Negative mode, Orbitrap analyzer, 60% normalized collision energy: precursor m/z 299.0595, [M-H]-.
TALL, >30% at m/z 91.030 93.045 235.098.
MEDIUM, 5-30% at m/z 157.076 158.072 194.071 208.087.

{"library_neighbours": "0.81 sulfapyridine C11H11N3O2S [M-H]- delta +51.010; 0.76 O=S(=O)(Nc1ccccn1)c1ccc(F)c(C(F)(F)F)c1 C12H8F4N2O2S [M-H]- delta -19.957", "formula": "C14H12N4O2S", "precursor_ion": "C14H11N4O2S-", "rdbe": "11", "name": "4-(1H-pyrazol-1-yl)-N-(pyridin-2-yl)benzene-1-sulfonamide", "smiles": "O=S(=O)(Nc1ccccn1)c1ccc(-n2cccn2)cc1"}
